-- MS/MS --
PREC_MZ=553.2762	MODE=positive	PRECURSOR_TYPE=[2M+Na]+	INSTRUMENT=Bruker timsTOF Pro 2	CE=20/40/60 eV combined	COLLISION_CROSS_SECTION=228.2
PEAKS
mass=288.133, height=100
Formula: C13H19N3O3
